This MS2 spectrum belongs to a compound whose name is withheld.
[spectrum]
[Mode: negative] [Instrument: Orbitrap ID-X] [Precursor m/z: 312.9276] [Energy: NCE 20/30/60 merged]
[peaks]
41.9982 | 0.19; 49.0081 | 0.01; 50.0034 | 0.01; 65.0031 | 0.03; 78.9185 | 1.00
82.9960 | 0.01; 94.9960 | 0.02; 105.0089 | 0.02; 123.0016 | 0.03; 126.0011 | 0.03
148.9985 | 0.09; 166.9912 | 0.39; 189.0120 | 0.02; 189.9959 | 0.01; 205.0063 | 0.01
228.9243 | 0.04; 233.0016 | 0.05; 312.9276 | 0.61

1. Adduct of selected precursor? [M-H]-
2. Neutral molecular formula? C10H7BrN2O3S
3. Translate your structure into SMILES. O=C(NNC(=O)c1cccs1)c1ccc(Br)o1
